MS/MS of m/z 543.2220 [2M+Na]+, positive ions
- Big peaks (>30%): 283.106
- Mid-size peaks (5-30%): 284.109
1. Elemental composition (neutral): C14H16N2O3
2. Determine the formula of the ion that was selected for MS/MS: C28H32N4NaO6+
3. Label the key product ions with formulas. 283.106 C14H16N2NaO3+
4. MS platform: Bruker timsTOF Pro 2
5. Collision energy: 20/40/60 eV combined
6. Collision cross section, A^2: 227.0
